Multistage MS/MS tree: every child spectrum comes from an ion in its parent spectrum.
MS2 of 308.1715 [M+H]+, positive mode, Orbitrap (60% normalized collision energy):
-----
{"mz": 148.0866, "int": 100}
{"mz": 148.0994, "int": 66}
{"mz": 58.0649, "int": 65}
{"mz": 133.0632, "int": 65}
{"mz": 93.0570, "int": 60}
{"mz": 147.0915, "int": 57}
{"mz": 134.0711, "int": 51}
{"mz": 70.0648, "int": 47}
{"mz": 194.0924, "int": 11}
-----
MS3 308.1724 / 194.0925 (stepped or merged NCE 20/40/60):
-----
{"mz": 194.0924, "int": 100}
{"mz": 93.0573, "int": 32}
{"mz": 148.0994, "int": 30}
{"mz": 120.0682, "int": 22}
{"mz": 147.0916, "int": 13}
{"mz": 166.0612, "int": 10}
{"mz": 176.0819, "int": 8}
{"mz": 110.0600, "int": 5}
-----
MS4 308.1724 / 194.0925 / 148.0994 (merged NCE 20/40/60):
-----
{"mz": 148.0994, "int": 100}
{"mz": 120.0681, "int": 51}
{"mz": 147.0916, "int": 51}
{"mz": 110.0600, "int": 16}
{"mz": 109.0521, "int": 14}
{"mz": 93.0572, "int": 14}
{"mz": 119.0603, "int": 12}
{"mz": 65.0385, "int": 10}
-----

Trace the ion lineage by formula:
C14H22N5O3+, minus C5H10N2O gives C9H12N3O2+, minus NO2 gives C9H12N2+
Q: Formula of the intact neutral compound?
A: C14H21N5O3
Q: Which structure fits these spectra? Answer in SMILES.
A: CNC(=O)CN1CCCN(c2nccc(C)c2[N+](=O)[O-])CC1
